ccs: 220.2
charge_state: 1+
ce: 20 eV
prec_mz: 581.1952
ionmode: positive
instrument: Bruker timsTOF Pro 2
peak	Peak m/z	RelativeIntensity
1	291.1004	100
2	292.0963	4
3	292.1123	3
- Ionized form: [2M+H]+
- What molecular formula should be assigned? C14H15ClN4O
- Annotated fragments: 291.1004 C14H16ClN4O+
- Ring/double-bond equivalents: 9
